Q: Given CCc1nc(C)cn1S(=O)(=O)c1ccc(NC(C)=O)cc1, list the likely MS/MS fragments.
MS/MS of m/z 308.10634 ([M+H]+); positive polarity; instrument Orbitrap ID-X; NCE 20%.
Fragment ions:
**tall, > 30 %** 111.09144, 198.02182, 308.10645
**medium, 5–30 %** 134.05986
**short, ≤ 5 %** 108.04425, 150.05479, 162.06611
